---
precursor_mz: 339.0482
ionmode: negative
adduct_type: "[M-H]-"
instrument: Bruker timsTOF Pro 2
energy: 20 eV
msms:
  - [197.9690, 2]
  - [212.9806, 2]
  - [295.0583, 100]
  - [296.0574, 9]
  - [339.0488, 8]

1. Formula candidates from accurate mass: C14H16N2O4S2 (+1.0 ppm), C13H21ClO4S2 (-4.4 ppm), C8H19Cl2FN4O3S (+4.7 ppm); 119 CHNOPSFCl formulas within 10 ppm
2. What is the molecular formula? C14H16N2O4S2
3. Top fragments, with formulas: 295.0583 C13H15N2O2S2-
4. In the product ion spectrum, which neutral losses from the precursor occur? CO2 (carbon dioxide) to 295.0583
5. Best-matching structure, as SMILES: CCC1C(C(=O)O)CCN1S(=O)(=O)c1cnc2ccsc2c1
